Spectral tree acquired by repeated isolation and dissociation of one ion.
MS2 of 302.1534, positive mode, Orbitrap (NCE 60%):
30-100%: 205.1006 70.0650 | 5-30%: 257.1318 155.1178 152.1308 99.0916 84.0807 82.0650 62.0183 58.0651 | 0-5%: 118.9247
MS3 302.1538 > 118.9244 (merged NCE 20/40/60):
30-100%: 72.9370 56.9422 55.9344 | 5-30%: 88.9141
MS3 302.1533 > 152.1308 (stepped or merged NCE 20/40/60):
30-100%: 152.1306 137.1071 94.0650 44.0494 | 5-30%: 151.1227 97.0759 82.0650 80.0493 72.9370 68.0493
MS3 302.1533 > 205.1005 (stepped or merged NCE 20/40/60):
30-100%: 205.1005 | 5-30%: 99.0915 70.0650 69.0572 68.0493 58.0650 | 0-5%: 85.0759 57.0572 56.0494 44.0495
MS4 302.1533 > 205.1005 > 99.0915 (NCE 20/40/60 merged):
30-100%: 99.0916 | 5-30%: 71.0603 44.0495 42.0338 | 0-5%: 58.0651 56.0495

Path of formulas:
C13H24N3O3S+ -(C4H8NO3S)-> C9H16N2+
C13H24N3O3S+ -(C5H7NO)-> C8H17N2O2S+ -(C3H6O2S)-> C5H11N2+
adduct	[M+H]+
formula	C13H23N3O3S
smiles	O=C1NCCCC1N1CCCN(S(=O)(=O)C2CC2)CC1
